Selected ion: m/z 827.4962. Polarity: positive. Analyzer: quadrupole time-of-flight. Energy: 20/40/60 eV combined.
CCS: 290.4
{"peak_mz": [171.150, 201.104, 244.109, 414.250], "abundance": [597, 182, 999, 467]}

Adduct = [2M+H]+
Formula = C22H31N5O3
Rdbe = 10
Name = N-[(3-methoxyphenyl)(1-methyl-1H-imidazol-2-yl)methyl]-4-[(oxolan-2-yl)methyl]piperazine-1-carboxamide
Smiles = COc1cccc(C(NC(=O)N2CCN(CC3CCCO3)CC2)c2nccn2C)c1
